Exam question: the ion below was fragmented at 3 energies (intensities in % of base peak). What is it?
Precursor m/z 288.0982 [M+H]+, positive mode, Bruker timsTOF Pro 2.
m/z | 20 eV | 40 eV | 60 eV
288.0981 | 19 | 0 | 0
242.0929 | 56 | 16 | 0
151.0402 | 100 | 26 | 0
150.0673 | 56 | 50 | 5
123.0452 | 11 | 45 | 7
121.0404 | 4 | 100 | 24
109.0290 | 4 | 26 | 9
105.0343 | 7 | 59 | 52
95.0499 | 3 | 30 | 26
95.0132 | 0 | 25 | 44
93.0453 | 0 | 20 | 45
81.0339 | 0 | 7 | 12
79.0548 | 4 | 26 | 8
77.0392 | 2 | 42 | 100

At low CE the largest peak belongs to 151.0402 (C8H7O3+); by high CE, 77.0392 (C6H5+) is largest.
Assigned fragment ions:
242.0929 C13H12N3O2+; 151.0402 C8H7O3+; 150.0673 C7H8N3O+; 123.0452 C7H7O2+; 121.0404 C6H5N2O+; 109.0290 C6H5O2+; 105.0343 C7H5O+; 95.0499 C6H7O+
MolecularFormula:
C14H13N3O4
Structure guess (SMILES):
Cc1ccc(C(=O)N2CCc3occc3C2C(=O)O)nn1
What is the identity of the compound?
5-(6-methylpyridazine-3-carbonyl)-4H,5H,6H,7H-furo[3,2-c]pyridine-4-carboxylic acid
